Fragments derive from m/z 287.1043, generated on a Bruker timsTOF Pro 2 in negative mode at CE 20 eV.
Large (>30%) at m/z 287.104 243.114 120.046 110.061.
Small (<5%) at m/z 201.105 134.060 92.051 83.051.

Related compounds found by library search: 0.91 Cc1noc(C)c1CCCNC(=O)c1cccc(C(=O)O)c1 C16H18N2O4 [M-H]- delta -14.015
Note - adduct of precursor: [M-H]-
Formula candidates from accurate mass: C15H16N2O4 (+2.0 ppm), C16H12N6 (-2.7 ppm), C16H17FN2S (+6.7 ppm), C7H21ClN6O2S (-6.8 ppm); 38 CHNOPSFCl formulas within 10 ppm
Empirical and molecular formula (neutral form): C15H16N2O4
Q: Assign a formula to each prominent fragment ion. 243.114 C14H15N2O2-; 120.046 C7H6NO-; 110.061 C6H8NO-
Identify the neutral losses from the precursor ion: CO2 (carbon dioxide) to 243.114
Deduced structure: c1(C)noc(C)c1CCNC(=O)c1cccc(C(=O)O)c1
